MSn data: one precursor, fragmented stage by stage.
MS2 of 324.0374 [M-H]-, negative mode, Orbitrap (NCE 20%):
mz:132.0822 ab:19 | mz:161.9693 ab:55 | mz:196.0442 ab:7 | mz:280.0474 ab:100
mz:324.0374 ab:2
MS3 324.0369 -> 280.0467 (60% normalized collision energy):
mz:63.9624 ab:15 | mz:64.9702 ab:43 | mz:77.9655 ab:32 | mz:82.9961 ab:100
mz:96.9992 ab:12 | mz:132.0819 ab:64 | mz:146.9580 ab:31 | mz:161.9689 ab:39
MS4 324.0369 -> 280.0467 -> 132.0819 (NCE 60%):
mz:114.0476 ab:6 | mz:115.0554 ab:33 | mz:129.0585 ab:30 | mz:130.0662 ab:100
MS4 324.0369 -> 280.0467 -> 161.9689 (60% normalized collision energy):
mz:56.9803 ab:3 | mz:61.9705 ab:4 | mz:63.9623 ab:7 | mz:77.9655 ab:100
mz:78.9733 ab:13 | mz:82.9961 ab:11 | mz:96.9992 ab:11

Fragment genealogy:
C14H14NO4S2- -(CO2)-> C13H14NO2S2- -(C4H4O2S2)-> C9H10N-
C14H14NO4S2- -(CO2)-> C13H14NO2S2- -(C9H10)-> C4H4NO2S2-
{"formula": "C14H15NO4S2", "smiles": "OC(=O)Cc1ccc(CCNS(=O)(=O)c2ccsc2)cc1"}
